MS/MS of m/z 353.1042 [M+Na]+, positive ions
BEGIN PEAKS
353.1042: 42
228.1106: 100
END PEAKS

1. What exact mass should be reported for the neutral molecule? 330.1150
2. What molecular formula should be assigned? C16H18N4O2S
3. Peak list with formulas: 228.1106 C11H15N3NaO+
4. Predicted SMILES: Cc1cc(C)n(C(CNC(=O)Nc2cccs2)c2ccco2)n1
5. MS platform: Orbitrap ID-X
6. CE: merged NCE 20/30/60
